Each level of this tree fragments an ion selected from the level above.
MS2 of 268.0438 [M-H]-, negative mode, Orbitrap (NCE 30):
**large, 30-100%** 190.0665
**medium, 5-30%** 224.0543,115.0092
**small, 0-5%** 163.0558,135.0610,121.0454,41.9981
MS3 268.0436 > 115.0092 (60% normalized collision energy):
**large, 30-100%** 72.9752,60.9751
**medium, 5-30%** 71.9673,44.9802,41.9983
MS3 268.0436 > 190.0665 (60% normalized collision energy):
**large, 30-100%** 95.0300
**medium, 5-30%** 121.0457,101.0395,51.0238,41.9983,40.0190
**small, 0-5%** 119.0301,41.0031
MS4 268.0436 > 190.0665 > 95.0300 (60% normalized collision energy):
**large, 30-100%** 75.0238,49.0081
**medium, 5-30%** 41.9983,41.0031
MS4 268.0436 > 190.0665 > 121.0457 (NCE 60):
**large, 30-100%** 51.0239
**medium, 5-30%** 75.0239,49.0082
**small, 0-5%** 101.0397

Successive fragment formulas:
C12H11FNO3S- -(C8H6FO2)-> C4H5NOS-
C12H11FNO3S- -(CH2O2S)-> C11H9FNO- -(C5H5NO)-> C6H4F-
C12H11FNO3S- -(CH2O2S)-> C11H9FNO- -(C3H3NO)-> C8H6F-
Q: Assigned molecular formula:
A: C12H12FNO3S
Q: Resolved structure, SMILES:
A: C1(Cc2ccc(F)cc2)SCC(C(=O)O)NC1=O
